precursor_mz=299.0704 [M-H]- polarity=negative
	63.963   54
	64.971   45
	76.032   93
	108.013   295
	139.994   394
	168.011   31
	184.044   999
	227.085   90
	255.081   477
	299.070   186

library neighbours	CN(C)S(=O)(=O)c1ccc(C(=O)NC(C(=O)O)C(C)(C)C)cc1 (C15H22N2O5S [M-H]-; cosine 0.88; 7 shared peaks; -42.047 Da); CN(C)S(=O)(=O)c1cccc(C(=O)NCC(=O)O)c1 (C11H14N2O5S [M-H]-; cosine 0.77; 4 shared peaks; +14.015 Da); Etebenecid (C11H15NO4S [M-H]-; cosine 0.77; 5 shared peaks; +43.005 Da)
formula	C12H16N2O5S
fragments	255.081 C11H15N2O3S-; 227.085 C10H15N2O2S-; 184.044 C8H10NO2S-; 139.994 C6H4O2S-; 108.013 C2H6NO2S-; 76.032 C6H4-; 64.971 HO2S-; 63.963 O2S-
neutral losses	CO2 (carbon dioxide) to 255.081
smiles	CC(NC(=O)c1ccc(S(=O)(=O)N(C)C)cc1)C(=O)O
instrument	Bruker timsTOF Pro 2
collision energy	20/40/60 eV combined
ccs	175.2
